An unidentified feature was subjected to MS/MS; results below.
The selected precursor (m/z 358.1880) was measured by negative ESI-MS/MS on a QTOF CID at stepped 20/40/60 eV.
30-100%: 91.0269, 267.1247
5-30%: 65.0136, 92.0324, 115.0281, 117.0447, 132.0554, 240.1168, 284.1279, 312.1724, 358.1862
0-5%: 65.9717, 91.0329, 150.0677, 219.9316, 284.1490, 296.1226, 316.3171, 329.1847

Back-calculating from [M-H]-, 358.1880 + 1.0073 yields a neutral mass of 359.1953 Da.
Of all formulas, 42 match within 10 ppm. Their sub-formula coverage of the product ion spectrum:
C18H25N5O3 -1.3 ppm, 96%
C12H26N9O2P +1.6 ppm, 98%
C10H27ClFN9O2 -2.1 ppm, 77%
C13H25F4N5O2 +2.3 ppm, 76%
C16H30N3O4P -5.9 ppm, 86%
Tied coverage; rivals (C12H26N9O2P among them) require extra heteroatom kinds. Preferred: C18H25N5O3, -1.3 ppm, RDBE 9.
Main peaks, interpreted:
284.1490 C15H18N5O-, loss of C3H6O2 (methyl acetate or propionic acid)
150.0677 C7H8N3O-, loss of C11H16N2O2
132.0554 C7H6N3-, loss of C11H18N2O3
117.0447 C7H5N2-, loss of C11H19N3O3
65.0136 C3HN2-, loss of C15H23N3O3
Which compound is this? 2-[(2R,4R)-1-(3-cyclohexyl-1H-pyrazole-5-carbonyl)-4-methoxypyrrolidin-2-yl]-5-methyl-1,3,4-oxadiazole, C18H25N5O3, SMILES COC1CC(c2nnc(C)o2)N(C(=O)c2cc(C3CCCCC3)n[nH]2)C1.
